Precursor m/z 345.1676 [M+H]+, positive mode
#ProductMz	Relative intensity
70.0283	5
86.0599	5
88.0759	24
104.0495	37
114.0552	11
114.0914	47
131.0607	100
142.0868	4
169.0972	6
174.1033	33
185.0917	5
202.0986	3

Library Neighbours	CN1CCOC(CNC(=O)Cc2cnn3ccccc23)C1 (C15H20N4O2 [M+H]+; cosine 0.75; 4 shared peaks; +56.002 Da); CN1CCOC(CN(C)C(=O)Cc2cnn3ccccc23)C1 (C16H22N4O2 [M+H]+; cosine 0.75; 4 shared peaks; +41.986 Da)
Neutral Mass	344.1597
Candidate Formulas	C10H26Cl2N8O (-1.0 ppm), C16H20N6O3 (+1.8 ppm), C15H25ClN4O3 (-3.5 ppm), C12H24F3N4O2P (+4.1 ppm), C21H20N4O (-9.8 ppm); 58 CHNOPSFCl formulas within 10 ppm
Formula	C16H20N6O3
Fragments	185.0917 C8H13N2O3+, 169.0972 C8H13N2O2+, 142.0868 C7H12NO2+, 114.0914 C6H12NO+, 114.0552 C5H8NO2+, 88.0759 C4H10NO+, 86.0599 C4H8NO+, 70.0283 C3H4NO+
Groups	amide; benzene ring; morpholine
Smiles	CC(NC(=O)Cn1nnc(-c2ccccc2)n1)C(=O)N1CCOCC1
Name	N-[1-(morpholin-4-yl)-1-oxopropan-2-yl]-2-(5-phenyl-2H-1,2,3,4-tetrazol-2-yl)acetamide
Instrument	Bruker timsTOF Pro 2
Collision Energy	40 eV
Ccs	186.5
